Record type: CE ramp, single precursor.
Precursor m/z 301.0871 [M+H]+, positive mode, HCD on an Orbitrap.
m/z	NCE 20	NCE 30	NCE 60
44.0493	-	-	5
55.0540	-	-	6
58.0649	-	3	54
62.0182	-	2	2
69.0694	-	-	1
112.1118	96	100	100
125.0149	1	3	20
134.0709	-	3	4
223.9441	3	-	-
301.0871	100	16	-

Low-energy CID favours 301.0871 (C14H19Cl2N2O+), whereas high-energy CID favours 112.1118 (C7H14N+).
What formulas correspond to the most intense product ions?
125.0149 C7H6Cl+, 112.1118 C7H14N+, 58.0649 C3H8N+
Suggest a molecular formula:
C14H18Cl2N2O
Name:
2-(azepan-1-yl)-N-(2,5-dichlorophenyl)acetamide
Structure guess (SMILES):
O=C(CN1CCCCCC1)Nc1cc(Cl)ccc1Cl
